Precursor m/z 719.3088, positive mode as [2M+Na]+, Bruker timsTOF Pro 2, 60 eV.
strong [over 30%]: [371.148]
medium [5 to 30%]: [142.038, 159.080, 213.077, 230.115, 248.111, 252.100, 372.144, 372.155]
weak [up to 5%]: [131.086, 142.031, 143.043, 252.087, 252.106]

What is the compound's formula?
C20H20N4O2
Canonical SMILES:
Cc1cccc(C2CC2C(=O)N(C)Cc2nc(-c3cccnc3)no2)c1
Common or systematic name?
N-methyl-2-(3-methylphenyl)-N-{[3-(pyridin-3-yl)-1,2,4-oxadiazol-5-yl]methyl}cyclopropane-1-carboxamide
